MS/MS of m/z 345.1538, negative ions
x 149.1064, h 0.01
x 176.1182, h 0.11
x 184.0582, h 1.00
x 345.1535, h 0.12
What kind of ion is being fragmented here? [M-H]-
Formula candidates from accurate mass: C18H20F2N4O (+1.6 ppm), C14H25F3O6 (+2.2 ppm), C14H28F2O5S (-4.3 ppm), C13H29ClFN2O3P (+6.5 ppm), C10H21F3N6O4 (+9.9 ppm); 58 CHNOPSFCl formulas within 10 ppm
Anyone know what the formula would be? C18H20F2N4O
What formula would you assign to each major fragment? 184.0582 C9H8F2NO-, 176.1182 C10H14N3-
Groups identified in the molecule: amide; tertiary amine; benzene ring; pyrimidine; aryl fluoride
Proposed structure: c1(F)cc(F)cc(CNC(=O)CN2CCc3cnc(CC)nc3C2)c1
Instrument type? Bruker timsTOF Pro 2
Energy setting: 20 eV
Collision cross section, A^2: 187.7
